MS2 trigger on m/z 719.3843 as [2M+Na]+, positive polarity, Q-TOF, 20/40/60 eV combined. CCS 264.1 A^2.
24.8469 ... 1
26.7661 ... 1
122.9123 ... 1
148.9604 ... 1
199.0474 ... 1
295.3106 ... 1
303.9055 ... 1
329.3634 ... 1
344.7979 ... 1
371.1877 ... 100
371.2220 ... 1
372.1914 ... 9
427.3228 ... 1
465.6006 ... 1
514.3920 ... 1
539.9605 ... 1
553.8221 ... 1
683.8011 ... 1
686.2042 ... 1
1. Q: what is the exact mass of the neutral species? 348.1962
2. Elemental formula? C18H25FN4O2
